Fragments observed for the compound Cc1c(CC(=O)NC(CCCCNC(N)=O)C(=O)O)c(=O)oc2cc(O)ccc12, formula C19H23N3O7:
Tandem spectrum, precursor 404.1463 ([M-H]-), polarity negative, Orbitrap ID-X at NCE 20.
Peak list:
404.144	712	C19H22N3O7-
387.117	283	C19H19N2O7-
361.138	292	C18H21N2O6-
343.128	165	C18H19N2O5-
317.148	64	C17H21N2O4-
215.033	999
214.082	31	C8H12N3O4-
189.054	56
188.102	994	C7H14N3O3-
171.076	56	C7H11N2O3-
145.097	217	C6H13N2O2-
135.044	33
